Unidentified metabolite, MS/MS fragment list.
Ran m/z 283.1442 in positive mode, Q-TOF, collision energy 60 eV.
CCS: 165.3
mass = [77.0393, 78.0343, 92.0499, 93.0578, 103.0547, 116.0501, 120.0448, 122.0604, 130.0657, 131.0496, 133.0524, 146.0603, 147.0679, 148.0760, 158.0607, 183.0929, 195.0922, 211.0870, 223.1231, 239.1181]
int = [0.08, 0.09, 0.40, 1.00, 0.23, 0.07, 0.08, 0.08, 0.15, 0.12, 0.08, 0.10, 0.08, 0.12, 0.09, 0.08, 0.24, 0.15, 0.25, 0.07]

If [M+H]+ is correct, the neutral compound is 283.1442 - 1.0073 = 282.1369 Da.
At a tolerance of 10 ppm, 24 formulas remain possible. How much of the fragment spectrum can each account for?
C17H18N2O2 +0.3 ppm, 100%
C7H16F2N8O2 +1.8 ppm, 80%
C12H19ClN6 +3.4 ppm, 84%
C10H15FN8O +5.8 ppm, 100%
Rather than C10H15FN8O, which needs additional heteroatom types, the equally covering C17H18N2O2 is selected (+0.3 ppm, RDBE 10).
Major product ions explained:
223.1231 C15H15N2+, loss of C2H4O2
195.0922 C13H11N2+, loss of C4H8O2
103.0547 C8H7+, loss of C9H12N2O2
93.0578 C6H7N+, loss of C11H12NO2
92.0499 C6H6N+, loss of C11H13NO2
Portions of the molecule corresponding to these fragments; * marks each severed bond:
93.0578 *c1ccc(C)nc1
92.0499 *c1ccc(C)nc1
Compound: 8-methoxy-1-(6-methylpyridine-3-carbonyl)-1,2,3,4-tetrahydroquinoline. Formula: C17H18N2O2. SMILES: COc1cccc2c1N(C(=O)c1ccc(C)nc1)CCC2.
